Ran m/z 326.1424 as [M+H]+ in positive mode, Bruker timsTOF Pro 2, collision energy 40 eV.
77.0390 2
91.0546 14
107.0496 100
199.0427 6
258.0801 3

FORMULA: C16H23NO4S
PRECURSOR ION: C16H24NO4S+
FRAGMENTS: 199.0427 C9H11O3S+; 107.0496 C7H7O+; 91.0546 C7H7+
SMILES: O=S(=O)(CCO)c1ccc(CNC2COC3(CCC3)C2)cc1
